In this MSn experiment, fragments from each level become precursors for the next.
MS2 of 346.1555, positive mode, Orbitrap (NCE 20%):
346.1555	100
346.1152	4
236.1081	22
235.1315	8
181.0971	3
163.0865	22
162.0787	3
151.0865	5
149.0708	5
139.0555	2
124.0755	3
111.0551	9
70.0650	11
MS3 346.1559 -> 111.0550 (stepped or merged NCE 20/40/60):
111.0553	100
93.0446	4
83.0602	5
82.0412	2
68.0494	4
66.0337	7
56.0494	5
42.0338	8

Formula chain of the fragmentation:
C18H21FN3O3+ -(C13H14FNO2)-> C5H7N2O+
What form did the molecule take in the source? [M+H]+. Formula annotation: C18H20FN3O3. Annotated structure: Cc1ccc(=O)n(CC2CN(C(=O)C(C)Oc3ccccc3F)C2)n1.
